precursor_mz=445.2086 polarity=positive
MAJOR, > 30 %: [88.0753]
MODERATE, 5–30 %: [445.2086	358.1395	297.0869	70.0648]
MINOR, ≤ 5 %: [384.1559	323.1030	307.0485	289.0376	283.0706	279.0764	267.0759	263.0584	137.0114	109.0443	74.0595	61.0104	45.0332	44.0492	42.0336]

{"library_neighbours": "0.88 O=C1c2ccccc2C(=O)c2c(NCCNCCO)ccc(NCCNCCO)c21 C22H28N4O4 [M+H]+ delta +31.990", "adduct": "[M+H]+", "candidate_formulas": "C22H28N4O6 (+1.0 ppm), C14H31F2N8O2PS (+3.8 ppm), C17H28F4N4O5 (+3.9 ppm); 82 CHNOPSFCl formulas within 5 ppm", "formula": "C22H28N4O6", "class": "Anthracenes / Anthraquinones", "name": "mitoxantrone", "smiles": "N(CCO)CCNc1ccc(NCCNCCO)c2c1C(=O)c1c(O)ccc(O)c1C2=O", "instrument": "Orbitrap ID-X, MSn scans merged into one pseudo-MS2", "collision_energy": "NCE 20/30/40/60 merged"}
